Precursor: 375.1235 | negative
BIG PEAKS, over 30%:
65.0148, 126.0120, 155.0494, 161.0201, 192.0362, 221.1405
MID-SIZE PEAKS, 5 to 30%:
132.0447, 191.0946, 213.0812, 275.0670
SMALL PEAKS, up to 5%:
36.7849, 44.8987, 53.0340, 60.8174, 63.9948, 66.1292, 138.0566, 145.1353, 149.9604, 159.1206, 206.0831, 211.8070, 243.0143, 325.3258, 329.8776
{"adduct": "[M-H]-", "neutral_mass": "376.1302", "formula": "C18H21ClN4O3", "precursor_ion": "C18H20ClN4O3-", "fragments": "221.1405 C11H17N4O-, 192.0362 C9H7ClN3-, 65.0148 C3HN2-", "smiles": "Cc1nc(C(=O)N2CCCCC2CCC(=O)O)nn1-c1ccccc1Cl", "instrument": "Bruker timsTOF Pro 2", "collision_energy": "60 eV", "ccs": "196.9"}
